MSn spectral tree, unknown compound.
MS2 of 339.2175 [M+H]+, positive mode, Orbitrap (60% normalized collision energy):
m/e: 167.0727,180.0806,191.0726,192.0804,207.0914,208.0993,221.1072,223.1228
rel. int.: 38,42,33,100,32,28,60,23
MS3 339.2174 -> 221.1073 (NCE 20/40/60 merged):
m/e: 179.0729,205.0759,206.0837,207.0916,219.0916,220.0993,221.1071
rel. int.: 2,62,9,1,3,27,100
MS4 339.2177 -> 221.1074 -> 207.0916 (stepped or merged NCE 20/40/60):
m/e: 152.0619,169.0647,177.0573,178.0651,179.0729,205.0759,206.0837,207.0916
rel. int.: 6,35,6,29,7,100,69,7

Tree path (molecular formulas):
C20H27N4O+ -(C5H14N2O)-> C15H13N2+ -(CH2)-> C14H11N2+
- Neutral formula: C20H26N4O
- Annotated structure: CCN(CC)C(=O)NC1C=C2c3cccc4[nH]cc(c34)CC2N(C)C1
- Identity: Lisuride
